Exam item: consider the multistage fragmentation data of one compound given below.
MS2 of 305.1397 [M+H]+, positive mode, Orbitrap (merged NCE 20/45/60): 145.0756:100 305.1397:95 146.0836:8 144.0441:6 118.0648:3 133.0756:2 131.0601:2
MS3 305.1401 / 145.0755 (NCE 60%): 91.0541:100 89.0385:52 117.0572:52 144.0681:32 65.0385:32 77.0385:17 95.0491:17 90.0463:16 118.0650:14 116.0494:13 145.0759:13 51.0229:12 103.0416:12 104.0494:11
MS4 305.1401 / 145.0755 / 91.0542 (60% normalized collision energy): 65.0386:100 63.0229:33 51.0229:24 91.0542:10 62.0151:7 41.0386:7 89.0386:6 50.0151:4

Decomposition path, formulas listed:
C18H17N4O+, minus C9H8N2O gives C9H9N2+, minus C2H2N2 gives C7H7+
- Best-fit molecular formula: C18H16N4O
- SMILES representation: c12ccc(CNC(=O)c3ccc4cc[nH]c4c3)cc1ncn2C
- Can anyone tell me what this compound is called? N-[(1-METHYL-1H-1,3-BENZODIAZOL-5-YL)METHYL]-1H-INDOLE-6-CARBOXAMIDE
